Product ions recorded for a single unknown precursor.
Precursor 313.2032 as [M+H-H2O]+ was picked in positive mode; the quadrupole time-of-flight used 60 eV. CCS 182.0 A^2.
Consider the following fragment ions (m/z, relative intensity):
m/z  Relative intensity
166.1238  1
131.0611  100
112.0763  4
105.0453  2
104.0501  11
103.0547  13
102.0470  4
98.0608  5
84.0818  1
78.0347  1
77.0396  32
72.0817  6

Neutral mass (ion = [M+H-H2O]+): 313.2032 + 17.0033 = 330.2065 Da.
Mass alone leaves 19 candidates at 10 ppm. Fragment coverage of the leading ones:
C16H31N2O3P -2.2 ppm, 41%
C9H28FN8O2P +2.4 ppm, 26%
C18H26N4O2 +2.8 ppm, 78%
C11H23FN10O +7.4 ppm, 72%
m/z 98.0608 unexplained by C11H23FN10O; explained by C18H26N4O2 as C5H8NO+.
Top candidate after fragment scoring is C18H26N4O2 at +2.8 ppm with RDBE 8.
MS2 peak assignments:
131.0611 C8H7N2+, loss of C10H18N2O
112.0763 C6H10NO+, loss of C12H15N3
98.0608 C5H8NO+, loss of C13H17N3
77.0396 C6H5+, loss of C12H20N4O; phenyl
72.0817 C4H10N+, loss of C14H15N3O
Fragmentation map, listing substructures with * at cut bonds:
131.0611 *Cc1nc2ccccc2n1*
98.0608 *C1CC(OC)CN1
72.0817 *C1CNC(*)C1
So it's c1cccc2nc(CCNC(=O)C3CC(OC)CN3)n(C(C)C)c12, which fits C18H26N4O2.
